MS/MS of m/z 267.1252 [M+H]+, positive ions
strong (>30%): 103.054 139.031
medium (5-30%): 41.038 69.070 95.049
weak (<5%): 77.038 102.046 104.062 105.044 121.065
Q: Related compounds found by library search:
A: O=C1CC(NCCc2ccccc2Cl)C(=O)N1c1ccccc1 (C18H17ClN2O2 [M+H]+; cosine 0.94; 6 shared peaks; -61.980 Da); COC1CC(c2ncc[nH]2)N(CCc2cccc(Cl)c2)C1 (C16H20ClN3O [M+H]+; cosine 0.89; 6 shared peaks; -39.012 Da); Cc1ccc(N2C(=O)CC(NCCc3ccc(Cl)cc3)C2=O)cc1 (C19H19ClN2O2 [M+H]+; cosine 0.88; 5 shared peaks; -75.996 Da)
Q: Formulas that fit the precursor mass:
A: C12H15FN4O2 (+0.1 ppm), C13H19N2O2P (-1.8 ppm), C14H19ClN2O (-2.5 ppm), C7H16ClFN8 (+3.3 ppm), C15H14N4O (+4.4 ppm); 9 CHNOPSFCl formulas within 5 ppm
Q: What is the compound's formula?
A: C14H19ClN2O
Q: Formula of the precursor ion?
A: C14H20ClN2O+
Q: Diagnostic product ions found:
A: 77.038 = phenyl
Q: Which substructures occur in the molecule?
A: urea, benzene ring, aryl chloride
Q: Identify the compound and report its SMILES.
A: c1c(Cl)cccc1CCNC(=O)NCC1CCC1
Q: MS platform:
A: Orbitrap ID-X
Q: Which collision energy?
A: NCE 60
